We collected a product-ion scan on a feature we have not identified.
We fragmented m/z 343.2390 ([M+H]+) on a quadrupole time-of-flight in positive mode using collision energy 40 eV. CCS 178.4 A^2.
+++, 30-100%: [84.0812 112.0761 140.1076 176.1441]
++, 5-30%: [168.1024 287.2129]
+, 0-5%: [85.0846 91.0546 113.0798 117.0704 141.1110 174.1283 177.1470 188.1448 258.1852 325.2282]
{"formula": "C21H30N2O2", "smiles": "CCC(=O)N1CCCC(C(=O)N2CCCCC2Cc2ccccc2)C1"}
